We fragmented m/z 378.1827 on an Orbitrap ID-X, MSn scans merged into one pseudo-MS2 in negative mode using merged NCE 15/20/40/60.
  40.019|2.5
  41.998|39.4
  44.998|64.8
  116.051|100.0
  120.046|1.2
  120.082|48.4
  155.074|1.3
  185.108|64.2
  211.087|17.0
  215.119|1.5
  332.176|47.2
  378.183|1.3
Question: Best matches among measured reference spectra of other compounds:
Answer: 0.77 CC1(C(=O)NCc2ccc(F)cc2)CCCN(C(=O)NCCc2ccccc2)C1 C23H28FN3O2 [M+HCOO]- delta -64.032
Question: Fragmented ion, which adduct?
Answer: [M+HCOO]-
Question: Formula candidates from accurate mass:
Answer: C21H23N3O (+1.2 ppm), C9H26F2N7O2P (-2.6 ppm), C11H24FN9S (-4.3 ppm); 13 CHNOPSFCl formulas within 5 ppm
Question: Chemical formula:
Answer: C21H23N3O
Question: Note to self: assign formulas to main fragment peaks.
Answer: 332.176 C21H22N3O-, 211.087 C13H11N2O-, 185.108 C12H13N2-, 120.082 C8H10N-, 116.051 C8H6N-, 41.998 CNO-
Question: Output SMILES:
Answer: CCc1ccc(NC(=O)N2CCCC2C(C#N)c2ccccc2)cc1
